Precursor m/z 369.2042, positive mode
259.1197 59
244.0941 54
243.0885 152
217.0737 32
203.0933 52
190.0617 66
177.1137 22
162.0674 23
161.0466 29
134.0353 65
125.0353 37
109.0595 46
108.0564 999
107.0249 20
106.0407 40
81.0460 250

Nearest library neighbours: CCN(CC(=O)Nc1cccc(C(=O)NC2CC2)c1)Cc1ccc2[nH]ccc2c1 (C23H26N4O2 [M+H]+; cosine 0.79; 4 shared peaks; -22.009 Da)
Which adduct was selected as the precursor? [M+H]+
So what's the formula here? C19H24N6O2
Annotated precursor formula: C19H25N6O2+
Name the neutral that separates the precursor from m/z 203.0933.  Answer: C9H14N2O
Putative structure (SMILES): CC(C)c1nnc2ccc(NC(=O)CCc3nc(C4CCCC4)no3)cn12
Instrument: Bruker timsTOF Pro 2
Energy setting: 60 eV
Collision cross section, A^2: 195.9
